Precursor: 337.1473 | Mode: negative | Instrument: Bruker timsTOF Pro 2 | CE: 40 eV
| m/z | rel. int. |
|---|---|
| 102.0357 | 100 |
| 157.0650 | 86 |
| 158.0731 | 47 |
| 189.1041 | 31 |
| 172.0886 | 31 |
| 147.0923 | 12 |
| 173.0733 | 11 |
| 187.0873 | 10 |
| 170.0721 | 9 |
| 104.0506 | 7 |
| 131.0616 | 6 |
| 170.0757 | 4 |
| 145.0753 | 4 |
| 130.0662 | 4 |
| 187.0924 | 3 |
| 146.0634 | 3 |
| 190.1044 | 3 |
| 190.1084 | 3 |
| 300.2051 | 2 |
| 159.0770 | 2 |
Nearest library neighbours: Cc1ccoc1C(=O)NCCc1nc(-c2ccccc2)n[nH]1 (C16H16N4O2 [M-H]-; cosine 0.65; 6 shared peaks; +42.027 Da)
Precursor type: [M-H]-
Candidate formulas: C19H19FN4O (+0.8 ppm), C9H20F2N10S (-4.6 ppm), C15H27FO5S (-5.2 ppm); 49 CHNOPSFCl formulas within 10 ppm
Empirical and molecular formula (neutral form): C19H19FN4O
Which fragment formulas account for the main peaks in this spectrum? 172.0886 C10H10N3-; 170.0721 C10H8N3-; 130.0662 C9H8N-
For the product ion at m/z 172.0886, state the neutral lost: C9H8FNO
Annotated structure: Cc1nc(-c2ccccc2)n(CC(=O)NCCc2ccc(F)cc2)n1
Record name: N-[2-(4-fluorophenyl)ethyl]-2-(3-methyl-5-phenyl-1H-1,2,4-triazol-1-yl)acetamide
